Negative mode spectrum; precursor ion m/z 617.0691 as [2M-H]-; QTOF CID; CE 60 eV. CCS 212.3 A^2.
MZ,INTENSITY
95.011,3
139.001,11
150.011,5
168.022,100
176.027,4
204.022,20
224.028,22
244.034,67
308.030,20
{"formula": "C12H11ClF3NO3", "smiles": "Cc1cc(Cl)ccc1C(=O)NC(CC(=O)O)C(F)(F)F"}
